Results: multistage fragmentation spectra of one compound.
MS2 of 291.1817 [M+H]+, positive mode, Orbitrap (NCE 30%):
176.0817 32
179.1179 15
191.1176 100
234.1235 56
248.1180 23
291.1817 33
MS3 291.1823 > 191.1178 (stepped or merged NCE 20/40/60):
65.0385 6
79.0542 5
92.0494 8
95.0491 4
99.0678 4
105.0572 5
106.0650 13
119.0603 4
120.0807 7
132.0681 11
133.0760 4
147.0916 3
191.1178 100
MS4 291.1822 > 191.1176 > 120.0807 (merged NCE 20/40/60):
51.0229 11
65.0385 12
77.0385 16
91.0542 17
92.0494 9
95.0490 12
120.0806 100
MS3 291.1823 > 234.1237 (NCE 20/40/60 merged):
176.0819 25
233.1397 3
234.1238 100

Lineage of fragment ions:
C15H23N4O2+ -(C4H8N2O)-> C11H15N2O+
C15H23N4O2+ -(C3H7N)-> C12H16N3O2+
formula	C15H22N4O2
smiles	CC1CN(c2ccc(CNC(=O)NC3CC3)cn2)CCO1
